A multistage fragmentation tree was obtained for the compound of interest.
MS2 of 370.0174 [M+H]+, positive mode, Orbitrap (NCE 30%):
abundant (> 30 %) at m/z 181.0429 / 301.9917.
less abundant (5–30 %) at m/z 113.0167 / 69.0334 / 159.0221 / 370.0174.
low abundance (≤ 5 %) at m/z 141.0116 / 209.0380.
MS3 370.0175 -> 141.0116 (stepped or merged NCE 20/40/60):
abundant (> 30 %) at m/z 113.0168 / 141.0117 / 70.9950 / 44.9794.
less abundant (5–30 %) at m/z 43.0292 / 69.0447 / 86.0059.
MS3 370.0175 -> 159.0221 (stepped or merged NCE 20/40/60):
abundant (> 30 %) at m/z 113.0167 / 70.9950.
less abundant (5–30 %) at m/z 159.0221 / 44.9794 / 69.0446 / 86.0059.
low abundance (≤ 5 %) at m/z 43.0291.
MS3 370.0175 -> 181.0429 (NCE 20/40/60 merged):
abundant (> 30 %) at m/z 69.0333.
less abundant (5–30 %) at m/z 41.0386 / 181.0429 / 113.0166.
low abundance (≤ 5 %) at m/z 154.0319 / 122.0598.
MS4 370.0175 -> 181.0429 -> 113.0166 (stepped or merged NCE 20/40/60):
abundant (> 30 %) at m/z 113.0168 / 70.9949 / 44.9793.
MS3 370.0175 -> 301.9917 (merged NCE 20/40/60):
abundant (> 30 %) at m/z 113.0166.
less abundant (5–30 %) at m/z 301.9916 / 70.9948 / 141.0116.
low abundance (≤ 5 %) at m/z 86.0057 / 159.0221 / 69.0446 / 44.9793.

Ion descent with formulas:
C15H14Cl2N3O2S+ -(C10H9Cl2NO)-> C5H5N2OS+
C15H14Cl2N3O2S+ -(C7H5Cl2NO)-> C8H9N2OS+ -(C4H4O)-> C4H5N2S+
C15H14Cl2N3O2S+ -(C4H4O)-> C11H10Cl2N3OS+
FORMULA	C15H13Cl2N3O2S
SMILES	O=C(Cc1csc(NC(=O)C2CC2)n1)Nc1ccc(Cl)c(Cl)c1
